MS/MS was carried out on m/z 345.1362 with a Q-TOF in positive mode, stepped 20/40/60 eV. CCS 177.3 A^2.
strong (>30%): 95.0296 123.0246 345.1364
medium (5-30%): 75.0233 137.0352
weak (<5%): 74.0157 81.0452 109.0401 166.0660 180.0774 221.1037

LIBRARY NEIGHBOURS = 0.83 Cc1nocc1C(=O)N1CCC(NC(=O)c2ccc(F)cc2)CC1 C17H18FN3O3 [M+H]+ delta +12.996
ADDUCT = [M+H]+
FORMULA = C17H17FN4O3
FRAGMENTS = 166.0660 C9H9FNO+; 123.0246 C7H4FO+; 109.0401 C5H5N2O+; 95.0296 C6H4F+; 75.0233 C6H3+
GROUPS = amide, methoxy, benzene ring, piperazine, aryl fluoride
NAME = 3-[4-(3-fluorobenzoyl)piperazine-1-carbonyl]-6-methoxypyridazine
SMILES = COc1ccc(C(=O)N2CCN(C(=O)c3cccc(F)c3)CC2)nn1
